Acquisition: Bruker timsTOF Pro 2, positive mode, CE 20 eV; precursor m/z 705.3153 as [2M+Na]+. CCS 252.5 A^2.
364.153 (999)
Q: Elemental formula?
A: C20H23NO4
Q: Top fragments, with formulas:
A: 364.153 C20H23NNaO4+
